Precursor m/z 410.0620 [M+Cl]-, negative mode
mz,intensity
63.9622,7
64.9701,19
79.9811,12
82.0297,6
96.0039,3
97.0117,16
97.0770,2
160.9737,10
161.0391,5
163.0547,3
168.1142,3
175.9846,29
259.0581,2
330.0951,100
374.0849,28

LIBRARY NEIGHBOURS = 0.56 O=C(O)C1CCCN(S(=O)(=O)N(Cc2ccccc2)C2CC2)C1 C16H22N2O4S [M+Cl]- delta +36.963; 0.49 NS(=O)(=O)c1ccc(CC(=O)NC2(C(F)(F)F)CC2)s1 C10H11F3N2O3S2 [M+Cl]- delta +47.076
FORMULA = C14H21N3O5S2
NEUTRAL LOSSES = ClH (hydrogen chloride) to 374.0849
SMILES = CCNC(=O)CN1CCN(S(=O)(=O)c2cc(C(=O)O)sc2C)CC1
INSTRUMENT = Orbitrap ID-X, MSn scans merged into one pseudo-MS2
COLLISION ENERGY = merged NCE 15/20/40/60
